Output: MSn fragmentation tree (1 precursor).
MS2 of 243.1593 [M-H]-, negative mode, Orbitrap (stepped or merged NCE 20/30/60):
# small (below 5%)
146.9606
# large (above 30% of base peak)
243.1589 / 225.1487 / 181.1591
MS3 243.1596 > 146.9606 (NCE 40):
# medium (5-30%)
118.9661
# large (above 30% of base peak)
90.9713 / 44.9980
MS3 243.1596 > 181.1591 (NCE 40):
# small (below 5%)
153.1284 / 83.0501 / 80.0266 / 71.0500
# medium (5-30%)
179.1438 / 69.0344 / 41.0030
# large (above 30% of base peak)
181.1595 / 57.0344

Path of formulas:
C13H23O4- -(CH2O3)-> C12H21O-
Q: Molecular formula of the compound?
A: C13H24O4
Q: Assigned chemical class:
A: Fatty Acyls / Fatty acids and conjugates
Q: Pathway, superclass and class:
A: Fatty acids / Fatty Acids and Conjugates
Q: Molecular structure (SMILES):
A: O=C(O)CCCCCCCCCCCC(=O)O
Q: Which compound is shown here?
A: Tridecanedioic acid
